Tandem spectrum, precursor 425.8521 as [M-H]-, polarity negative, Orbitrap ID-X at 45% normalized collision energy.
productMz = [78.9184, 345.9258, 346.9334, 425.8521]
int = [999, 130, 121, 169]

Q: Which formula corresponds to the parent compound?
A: C15H8Br2ClNO2
Q: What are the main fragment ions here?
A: 346.9334 C15H7BrClNO2-; 345.9258 C15H6BrClNO2-; 78.9184 Br-
Q: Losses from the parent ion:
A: Br (a bromine radical) to 346.9334; BrH (hydrogen bromide) to 345.9258
Q: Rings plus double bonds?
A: 11
Q: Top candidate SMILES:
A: O=C1Nc2ccc(Cl)cc2C1=Cc1cc(Br)c(O)c(Br)c1
